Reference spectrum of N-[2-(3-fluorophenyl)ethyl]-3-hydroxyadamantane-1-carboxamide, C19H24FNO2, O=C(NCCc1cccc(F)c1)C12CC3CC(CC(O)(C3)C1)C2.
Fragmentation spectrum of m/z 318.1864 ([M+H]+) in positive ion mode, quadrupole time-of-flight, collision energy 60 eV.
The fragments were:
strong (>30%): 77.039 93.070 95.050 103.055 123.061
medium (5-30%): 81.070 91.054 105.071 107.086 109.065 133.101 151.112
Ion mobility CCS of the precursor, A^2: 174.6
